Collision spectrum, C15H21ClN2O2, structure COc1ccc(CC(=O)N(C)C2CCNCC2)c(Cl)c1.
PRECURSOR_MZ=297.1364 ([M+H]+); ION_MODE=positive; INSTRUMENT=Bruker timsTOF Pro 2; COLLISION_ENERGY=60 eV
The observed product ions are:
(77.0384,5%) C6H5+, (84.0809,12%) C5H10N+, (89.0386,3%) C7H5+, (91.0545,21%) C7H7+, (92.0620,3%) C7H8+, (98.9992,4%) C5H4Cl+, (105.0335,5%) C7H5O+, (112.0078,12%) C6H5Cl+, (125.0158,6%) C7H6Cl+, (140.0023,4%) C7H5ClO+, (155.0260,100%) C8H8ClO+
